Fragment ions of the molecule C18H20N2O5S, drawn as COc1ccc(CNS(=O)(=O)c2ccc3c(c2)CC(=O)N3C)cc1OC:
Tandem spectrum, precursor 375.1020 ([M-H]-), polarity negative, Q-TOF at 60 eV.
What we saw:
224.0268:75 160.0648:419 146.0607:38 146.0242:35 145.0533:911 145.0411:999 131.0394:35 131.0364:70 79.9816:42
CCS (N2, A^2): 183.1
